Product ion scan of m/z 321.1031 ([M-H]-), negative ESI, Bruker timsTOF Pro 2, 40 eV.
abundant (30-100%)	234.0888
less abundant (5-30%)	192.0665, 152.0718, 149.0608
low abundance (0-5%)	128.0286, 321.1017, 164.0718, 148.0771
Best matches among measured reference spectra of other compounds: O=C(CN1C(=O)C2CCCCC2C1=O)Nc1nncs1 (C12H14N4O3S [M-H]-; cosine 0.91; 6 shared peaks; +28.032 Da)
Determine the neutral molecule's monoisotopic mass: 322.1100
Which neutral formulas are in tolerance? C15H24Cl2O3 (+0.4 ppm), C14H18N4O3S (+1.3 ppm), C11H17ClF2N6O (-5.2 ppm), C12H23ClF3O2P (+8.5 ppm), C12H17F3N4OS (+8.9 ppm); 61 CHNOPSFCl formulas within 10 ppm
What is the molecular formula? C14H18N4O3S
Functional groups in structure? amide, imide
Proposed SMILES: CCc1nnc(NC(=O)CN2C(=O)C3CCCCC3C2=O)s1
Common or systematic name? 2-(1,3-dioxo-octahydro-1H-isoindol-2-yl)-N-(5-ethyl-1,3,4-thiadiazol-2-yl)acetamide
